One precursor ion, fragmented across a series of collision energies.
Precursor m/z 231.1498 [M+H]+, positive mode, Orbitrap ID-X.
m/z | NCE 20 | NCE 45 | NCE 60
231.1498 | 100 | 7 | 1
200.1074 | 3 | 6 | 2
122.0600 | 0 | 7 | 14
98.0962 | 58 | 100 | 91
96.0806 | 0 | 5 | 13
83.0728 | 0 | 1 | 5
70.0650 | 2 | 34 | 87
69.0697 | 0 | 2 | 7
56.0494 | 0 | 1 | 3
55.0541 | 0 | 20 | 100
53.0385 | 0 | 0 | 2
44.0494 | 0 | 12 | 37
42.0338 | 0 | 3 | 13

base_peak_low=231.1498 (C14H19N2O+); base_peak_high=55.0541 (C4H7+)
Formula: C14H18N2O
Class: Hydroxyindoles
Smiles: CN1CCC(c2c[nH]c3ccc(O)cc23)CC1
